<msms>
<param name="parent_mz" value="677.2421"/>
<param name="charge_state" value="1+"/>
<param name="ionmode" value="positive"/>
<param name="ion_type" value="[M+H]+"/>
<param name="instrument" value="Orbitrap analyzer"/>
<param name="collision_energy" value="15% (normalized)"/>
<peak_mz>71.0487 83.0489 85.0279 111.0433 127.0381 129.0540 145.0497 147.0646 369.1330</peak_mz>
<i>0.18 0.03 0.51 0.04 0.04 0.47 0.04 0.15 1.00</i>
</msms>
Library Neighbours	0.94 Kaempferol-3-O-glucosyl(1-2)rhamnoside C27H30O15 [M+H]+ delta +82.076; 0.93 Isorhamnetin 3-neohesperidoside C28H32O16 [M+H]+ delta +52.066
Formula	C33H40O15
Fragments	369.1330 C21H21O6+, 147.0646 C6H11O4+, 129.0540 C6H9O3+, 85.0279 C4H5O2+, 71.0487 C4H7O+
Rdbe	14
Class	Flavonoids / Flavonoid glycosides
Groups	phenol, alcohol, methoxy, glycoside, benzene ring, prenyl
Name	Sagittatoside A
Smiles	C(C=C(C)C)c1c(O)cc(O)c2c(=O)c(OC3OC(C)C(O)C(O)C3OC3OC(CO)C(O)C(O)C3O)c(-c3ccc(OC)cc3)oc12
Main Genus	Epimedium
